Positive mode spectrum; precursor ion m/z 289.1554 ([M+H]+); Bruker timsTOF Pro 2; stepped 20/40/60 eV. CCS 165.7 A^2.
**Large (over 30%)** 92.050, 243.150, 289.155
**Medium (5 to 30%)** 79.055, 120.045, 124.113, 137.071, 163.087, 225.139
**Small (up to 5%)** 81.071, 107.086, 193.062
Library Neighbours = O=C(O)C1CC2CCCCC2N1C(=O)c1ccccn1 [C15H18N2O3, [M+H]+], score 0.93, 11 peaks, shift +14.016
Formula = C16H20N2O3
Groups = carboxylic acid, amide, pyridine, pyrrolidine
Smiles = Cc1cccc(C(=O)N2C(C(=O)O)CC3CCCCC32)n1
